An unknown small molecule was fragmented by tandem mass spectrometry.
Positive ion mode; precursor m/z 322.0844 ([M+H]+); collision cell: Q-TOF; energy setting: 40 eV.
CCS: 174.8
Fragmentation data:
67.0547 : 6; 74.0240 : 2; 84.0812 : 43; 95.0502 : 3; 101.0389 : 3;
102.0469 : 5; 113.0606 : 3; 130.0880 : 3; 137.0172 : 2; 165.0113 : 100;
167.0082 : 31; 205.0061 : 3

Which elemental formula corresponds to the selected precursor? C16H17ClNO4+
What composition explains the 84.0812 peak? C5H10N+
Loss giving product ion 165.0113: C7H11NO3
Identify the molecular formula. C16H16ClNO4
Note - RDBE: 9
Which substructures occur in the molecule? carboxylic acid, amide, benzene ring, furan, aryl chloride
Propose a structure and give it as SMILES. O=C(Cc1coc2cc(Cl)ccc12)NC(CC1CC1)C(=O)O
